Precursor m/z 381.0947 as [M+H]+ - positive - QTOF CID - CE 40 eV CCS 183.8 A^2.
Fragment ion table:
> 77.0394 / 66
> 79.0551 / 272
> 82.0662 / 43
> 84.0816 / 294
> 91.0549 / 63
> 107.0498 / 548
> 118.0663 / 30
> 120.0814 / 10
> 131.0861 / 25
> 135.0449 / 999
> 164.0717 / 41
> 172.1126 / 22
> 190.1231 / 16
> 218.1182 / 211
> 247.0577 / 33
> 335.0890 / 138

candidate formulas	C17H20N2O4S2 (+2.6 ppm), C14H16ClF3N4O3 (+2.9 ppm), C13H20N2O9S (-4.0 ppm), C19H19Cl2FN2O (+4.1 ppm), C17H12F4N4O2 (-5.8 ppm); 172 CHNOPSFCl formulas within 10 ppm
formula	C17H20N2O4S2
fragments	135.0449 C8H7O2+; 107.0498 C7H7O+; 84.0816 C5H10N+
smiles	O=C(O)C(c1ccccc1)N1CCC(NS(=O)(=O)c2cccs2)CC1
